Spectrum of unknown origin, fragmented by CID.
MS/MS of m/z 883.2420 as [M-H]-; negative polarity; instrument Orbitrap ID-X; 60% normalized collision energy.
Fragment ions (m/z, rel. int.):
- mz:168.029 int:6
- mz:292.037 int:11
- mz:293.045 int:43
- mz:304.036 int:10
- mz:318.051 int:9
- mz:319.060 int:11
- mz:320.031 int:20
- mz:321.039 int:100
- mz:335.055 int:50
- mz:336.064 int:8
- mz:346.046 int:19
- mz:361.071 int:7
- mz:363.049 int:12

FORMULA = C41H44N2O20
SMILES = COc1cccc2c1C(=O)c1c(O)c3c(c(O)c1C2=O)CC(O)(C(C)=O)CC3OC1CC(NC(=O)OCc2ccc(OC3OC(CO)C(O)C(O)C3O)c([N+](=O)[O-])c2)C(O)C(C)O1
NAME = Daun02
